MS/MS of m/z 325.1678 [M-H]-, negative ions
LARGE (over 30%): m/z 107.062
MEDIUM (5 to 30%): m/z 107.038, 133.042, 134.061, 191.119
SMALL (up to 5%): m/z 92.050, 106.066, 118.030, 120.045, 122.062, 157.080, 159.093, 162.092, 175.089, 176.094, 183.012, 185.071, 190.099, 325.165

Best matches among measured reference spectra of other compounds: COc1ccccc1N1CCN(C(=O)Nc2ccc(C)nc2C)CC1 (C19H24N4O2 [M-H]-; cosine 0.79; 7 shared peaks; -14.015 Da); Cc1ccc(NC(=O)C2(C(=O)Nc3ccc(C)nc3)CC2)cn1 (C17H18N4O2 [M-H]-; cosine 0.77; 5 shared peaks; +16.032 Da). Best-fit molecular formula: C18H22N4O2. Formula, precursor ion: C18H21N4O2-. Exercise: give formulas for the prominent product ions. 191.119 C11H15N2O-; 134.061 C8H8NO-; 133.042 C7H5N2O-; 122.062 C7H8NO-; 120.045 C7H6NO-; 107.062 C6H7N2-; 106.066 C7H8N-. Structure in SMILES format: COc1ccccc1N1CCN(C(=O)Nc2ccnc(C)c2)CC1. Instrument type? Bruker timsTOF Pro 2. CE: 40 eV. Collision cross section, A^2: 188.3.
